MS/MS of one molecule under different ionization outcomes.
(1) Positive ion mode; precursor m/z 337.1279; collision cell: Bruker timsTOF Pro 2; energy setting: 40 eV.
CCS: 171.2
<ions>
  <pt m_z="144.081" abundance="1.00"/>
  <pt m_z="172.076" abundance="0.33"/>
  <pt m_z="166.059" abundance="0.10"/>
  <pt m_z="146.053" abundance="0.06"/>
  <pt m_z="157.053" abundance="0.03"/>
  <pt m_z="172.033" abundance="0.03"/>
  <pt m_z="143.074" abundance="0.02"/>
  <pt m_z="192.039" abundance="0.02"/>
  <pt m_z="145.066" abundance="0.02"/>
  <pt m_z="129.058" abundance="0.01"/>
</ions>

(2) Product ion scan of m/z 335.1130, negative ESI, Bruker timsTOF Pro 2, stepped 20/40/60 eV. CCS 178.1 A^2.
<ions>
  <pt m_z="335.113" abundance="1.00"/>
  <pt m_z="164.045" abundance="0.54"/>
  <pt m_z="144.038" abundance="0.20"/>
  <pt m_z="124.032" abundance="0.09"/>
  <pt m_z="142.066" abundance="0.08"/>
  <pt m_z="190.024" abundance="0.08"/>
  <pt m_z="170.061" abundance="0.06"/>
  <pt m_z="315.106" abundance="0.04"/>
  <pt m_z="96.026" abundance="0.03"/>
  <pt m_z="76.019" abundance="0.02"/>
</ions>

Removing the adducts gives 336.1206 from 337.1279 as [M+H]+, 336.1203 from 335.1130 as [M-H]-.
Q: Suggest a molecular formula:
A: C16H15F3N4O
Q: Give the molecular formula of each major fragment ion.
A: from the [M+H]+ precursor, 172.076 C11H10NO+, 166.059 C5H7F3N3+
Q: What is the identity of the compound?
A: 2-(4-methyl-1H-indol-3-yl)-N-[4-methyl-3-(trifluoromethyl)-1H-pyrazol-5-yl]acetamide
Q: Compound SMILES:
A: Cc1c(C(F)(F)F)n[nH]c1NC(=O)Cc1c[nH]c2cccc(C)c12
